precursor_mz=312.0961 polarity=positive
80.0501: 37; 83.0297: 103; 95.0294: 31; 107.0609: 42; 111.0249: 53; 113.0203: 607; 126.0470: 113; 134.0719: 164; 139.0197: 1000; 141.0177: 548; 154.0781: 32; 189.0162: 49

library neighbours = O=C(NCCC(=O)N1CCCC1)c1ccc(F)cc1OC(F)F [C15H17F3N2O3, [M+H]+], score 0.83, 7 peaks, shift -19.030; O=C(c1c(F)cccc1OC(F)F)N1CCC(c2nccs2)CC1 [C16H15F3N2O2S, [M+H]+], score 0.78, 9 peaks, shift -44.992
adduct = [M+H]+
formula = C14H12F3N3O2
fragments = 189.0162 C8H4F3O2+; 139.0197 C7H4FO2+; 113.0203 C6H3F2+; 107.0609 C6H7N2+; 95.0294 C6H4F+; 83.0297 C5H4F+
smiles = O=C(c1c(F)cccc1OC(F)F)N1CCCc2n[nH]cc21
instrument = Bruker timsTOF Pro 2
collision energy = 60 eV
ccs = 168.6
